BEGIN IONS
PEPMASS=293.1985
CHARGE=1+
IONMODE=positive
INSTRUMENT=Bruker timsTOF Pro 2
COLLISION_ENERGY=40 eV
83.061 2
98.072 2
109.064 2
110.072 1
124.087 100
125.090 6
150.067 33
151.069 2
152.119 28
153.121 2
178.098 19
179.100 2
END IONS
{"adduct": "[M+H]+", "neutral_mass": "292.1899", "precursor_ion": "C15H25N4O2+", "fragments": "178.098 C9H12N3O+; 152.119 C8H14N3+; 150.067 C7H8N3O+; 124.087 C6H10N3+", "formula": "C15H24N4O2", "rdbe": "6", "groups": "urea, pyrazole", "smiles": "Cn1nc(C2CCC2)cc1NC(=O)NC1(C)CCOCC1"}
